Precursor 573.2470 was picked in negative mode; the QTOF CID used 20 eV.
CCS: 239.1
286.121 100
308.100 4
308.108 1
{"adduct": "[2M-H]-", "neutral_mass": "287.1270", "formula": "C15H17N3O3"}
